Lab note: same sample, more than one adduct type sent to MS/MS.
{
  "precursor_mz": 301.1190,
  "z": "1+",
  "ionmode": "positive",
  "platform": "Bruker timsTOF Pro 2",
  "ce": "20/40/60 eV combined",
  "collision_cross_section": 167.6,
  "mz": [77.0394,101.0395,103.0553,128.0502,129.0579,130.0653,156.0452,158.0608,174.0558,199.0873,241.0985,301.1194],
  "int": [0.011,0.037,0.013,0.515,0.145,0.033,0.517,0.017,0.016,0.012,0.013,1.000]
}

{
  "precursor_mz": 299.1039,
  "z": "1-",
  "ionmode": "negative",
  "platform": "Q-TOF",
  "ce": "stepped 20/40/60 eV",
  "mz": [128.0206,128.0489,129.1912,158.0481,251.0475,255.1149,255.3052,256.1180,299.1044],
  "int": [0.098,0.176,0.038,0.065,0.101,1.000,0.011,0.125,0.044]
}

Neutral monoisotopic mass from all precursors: 300.1117 from 301.1190 as [M+H]+, 300.1112 from 299.1039 as [M-H]-.
FORMULA: C16H16N2O4
FRAGMENTS: from the [M+H]+ precursor, 156.0452 C10H6NO+, 130.0653 C9H8N+, 129.0579 C9H7N+, 128.0502 C9H6N+
SMILES: c1ncc2ccccc2c1C(=O)N1CCOCC1CC(=O)O
